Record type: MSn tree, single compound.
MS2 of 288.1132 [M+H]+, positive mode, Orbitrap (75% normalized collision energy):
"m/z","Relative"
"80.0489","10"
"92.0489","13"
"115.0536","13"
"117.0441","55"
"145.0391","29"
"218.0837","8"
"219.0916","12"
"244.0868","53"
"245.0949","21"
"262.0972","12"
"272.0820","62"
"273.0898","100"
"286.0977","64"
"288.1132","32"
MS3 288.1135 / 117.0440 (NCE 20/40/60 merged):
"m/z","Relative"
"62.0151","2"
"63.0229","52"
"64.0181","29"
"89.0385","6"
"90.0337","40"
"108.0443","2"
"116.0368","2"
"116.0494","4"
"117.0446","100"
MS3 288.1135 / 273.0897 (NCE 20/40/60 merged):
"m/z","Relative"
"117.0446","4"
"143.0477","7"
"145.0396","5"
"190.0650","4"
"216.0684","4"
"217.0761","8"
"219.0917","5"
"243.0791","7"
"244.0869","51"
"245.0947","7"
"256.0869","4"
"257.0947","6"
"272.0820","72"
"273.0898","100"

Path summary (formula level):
C18H14N3O+, minus C11H9NO gives C7H5N2+
C18H14N3O+, minus CH3 gives C17H11N3O+
Q: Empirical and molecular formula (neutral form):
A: C18H13N3O
Q: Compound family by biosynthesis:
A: Alkaloids / Tryptophan alkaloids / Carboline alkaloids
Q: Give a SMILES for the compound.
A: O=c1c2cnccc2cc2n1CCc1c-2[nH]c2ccccc12
Q: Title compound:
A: Parvine
